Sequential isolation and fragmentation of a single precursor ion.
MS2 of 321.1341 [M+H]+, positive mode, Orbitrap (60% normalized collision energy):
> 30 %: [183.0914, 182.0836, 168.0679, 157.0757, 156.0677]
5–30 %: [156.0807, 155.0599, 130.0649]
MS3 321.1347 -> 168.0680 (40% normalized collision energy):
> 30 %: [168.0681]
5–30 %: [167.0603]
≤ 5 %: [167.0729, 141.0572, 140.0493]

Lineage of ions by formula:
C18H17N4O2+ -(C7H9N2O2)-> C11H8N2+
{"formula": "C18H16N4O2", "name": "4-{[1-(quinolin-4-yl)azetidin-3-yl]oxy}pyridine-2-carboxamide", "smiles": "C1(Oc2ccnc(C(N)=O)c2)CN(c2ccnc3ccccc23)C1"}
